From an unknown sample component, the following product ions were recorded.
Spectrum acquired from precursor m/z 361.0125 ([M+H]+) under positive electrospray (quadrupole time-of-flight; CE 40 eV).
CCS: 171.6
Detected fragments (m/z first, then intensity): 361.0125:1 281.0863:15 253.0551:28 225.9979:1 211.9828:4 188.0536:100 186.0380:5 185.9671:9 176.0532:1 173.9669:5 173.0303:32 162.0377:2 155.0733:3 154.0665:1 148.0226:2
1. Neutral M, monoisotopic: 360.0044
2. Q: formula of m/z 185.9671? C5H5BrN3+
3. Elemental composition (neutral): C15H13BrN4S
4. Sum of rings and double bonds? 11
5. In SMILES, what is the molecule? Brc1cncnc1N1CCCC1c1nc2ccccc2s1
6. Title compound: 2-[1-(5-bromopyrimidin-4-yl)pyrrolidin-2-yl]-1,3-benzothiazole
